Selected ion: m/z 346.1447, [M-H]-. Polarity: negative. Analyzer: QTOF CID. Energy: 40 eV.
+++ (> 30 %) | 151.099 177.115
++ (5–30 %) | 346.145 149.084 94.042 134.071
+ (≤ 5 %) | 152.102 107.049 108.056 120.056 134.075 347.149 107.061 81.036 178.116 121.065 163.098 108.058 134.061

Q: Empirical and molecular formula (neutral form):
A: C17H22ClN5O
Q: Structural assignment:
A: C1CN(C(C)C(=O)NCc2ccccc2Cl)CCC1c1nnc[nH]1
